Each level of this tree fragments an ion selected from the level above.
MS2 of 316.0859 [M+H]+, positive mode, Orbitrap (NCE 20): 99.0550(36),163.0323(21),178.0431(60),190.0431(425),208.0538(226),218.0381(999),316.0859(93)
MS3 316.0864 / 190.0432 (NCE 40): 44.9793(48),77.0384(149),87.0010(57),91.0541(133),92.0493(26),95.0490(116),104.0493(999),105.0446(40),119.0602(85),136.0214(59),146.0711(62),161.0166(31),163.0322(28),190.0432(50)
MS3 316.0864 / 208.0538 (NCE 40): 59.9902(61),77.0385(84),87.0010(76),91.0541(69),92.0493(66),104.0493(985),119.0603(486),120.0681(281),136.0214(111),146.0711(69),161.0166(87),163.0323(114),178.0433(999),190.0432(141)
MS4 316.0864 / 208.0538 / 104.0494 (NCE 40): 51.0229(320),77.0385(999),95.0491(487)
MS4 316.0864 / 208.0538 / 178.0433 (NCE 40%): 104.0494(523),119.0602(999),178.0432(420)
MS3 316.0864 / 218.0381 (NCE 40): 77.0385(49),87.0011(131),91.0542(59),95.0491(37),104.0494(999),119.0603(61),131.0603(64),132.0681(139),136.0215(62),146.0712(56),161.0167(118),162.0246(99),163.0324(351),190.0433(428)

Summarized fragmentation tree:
C14H14N5O2S+, minus C5H6N2O2 gives C9H8N3S+
C14H14N5O2S+, minus C4H6N2O gives C10H8N3OS+
Elemental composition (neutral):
C14H13N5O2S
Tentative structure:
Cc1cc(NC(=O)CSc2ncnn2-c2ccccc2)no1
